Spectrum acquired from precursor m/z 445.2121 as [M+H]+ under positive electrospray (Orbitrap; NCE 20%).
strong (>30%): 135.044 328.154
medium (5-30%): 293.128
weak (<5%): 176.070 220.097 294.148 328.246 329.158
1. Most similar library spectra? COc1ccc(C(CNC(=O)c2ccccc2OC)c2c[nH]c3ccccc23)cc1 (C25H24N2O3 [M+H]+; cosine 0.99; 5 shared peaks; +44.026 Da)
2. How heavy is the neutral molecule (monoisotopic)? 444.2049
3. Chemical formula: C27H28N2O4
4. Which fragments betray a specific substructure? 135.044 = methylenedioxybenzyl or methoxybenzoyl
5. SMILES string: CCOc1ccc(C(CNC(=O)c2ccccc2OC)c2c[nH]c3ccccc23)cc1OC
